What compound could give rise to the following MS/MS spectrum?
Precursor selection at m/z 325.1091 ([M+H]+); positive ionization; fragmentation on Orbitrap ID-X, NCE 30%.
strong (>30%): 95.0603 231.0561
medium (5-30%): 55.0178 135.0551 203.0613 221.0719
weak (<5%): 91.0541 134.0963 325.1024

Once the [M+H]+ adduct is accounted for, M = 325.1091 - 1.0073 = 324.1018 Da.
Formula: C17H13FN4O2, -1.3 ppm, RDBE 13 (one of 36 candidates at 5 ppm).
Annotated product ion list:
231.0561 C12H8FN2O2+, loss of C5H6N2
203.0613 C11H8FN2O+, loss of C6H6N2O
135.0551 C7H7N2O+, loss of C10H7FN2O
95.0603 C5H7N2+, loss of C12H7FN2O2
Note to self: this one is O=C(Cn1cnc(-c2ccc(F)cc2)cc1=O)Nc1ccccn1, C17H13FN4O2.
